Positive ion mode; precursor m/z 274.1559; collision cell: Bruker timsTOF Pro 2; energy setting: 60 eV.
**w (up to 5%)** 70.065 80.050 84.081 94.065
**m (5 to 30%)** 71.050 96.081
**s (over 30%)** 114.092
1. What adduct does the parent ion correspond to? [M+H]+
2. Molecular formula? C15H19N3O2
3. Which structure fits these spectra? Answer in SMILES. Cc1ccc(-c2noc(CN3CCC(O)CC3)n2)cc1
